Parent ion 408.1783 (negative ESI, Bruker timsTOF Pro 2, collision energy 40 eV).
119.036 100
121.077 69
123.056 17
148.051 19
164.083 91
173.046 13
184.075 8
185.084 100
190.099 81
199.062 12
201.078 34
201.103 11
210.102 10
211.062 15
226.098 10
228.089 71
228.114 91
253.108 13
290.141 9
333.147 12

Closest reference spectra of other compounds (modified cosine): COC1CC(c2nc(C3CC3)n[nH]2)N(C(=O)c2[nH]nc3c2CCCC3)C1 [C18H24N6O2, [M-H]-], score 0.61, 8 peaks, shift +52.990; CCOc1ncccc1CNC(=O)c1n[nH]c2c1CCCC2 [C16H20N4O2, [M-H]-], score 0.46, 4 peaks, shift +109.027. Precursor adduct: [M-H]-. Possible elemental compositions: C20H23N7O3 (-1.6 ppm), C15H32ClF3N3O2P (-4.2 ppm), C18H36NO3PS2 (-4.5 ppm), C25H28FNOS (-4.9 ppm); 103 CHNOPSFCl formulas within 10 ppm. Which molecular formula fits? C20H23N7O3. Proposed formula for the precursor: C20H22N7O3-. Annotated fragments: 185.084 C10H9N4-; 164.083 C8H10N3O-; 119.036 C5H3N4-. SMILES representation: COC1(c2nc(-c3cnccn3)no2)CCN(C(=O)c2[nH]nc3c2CCCC3)CC1.
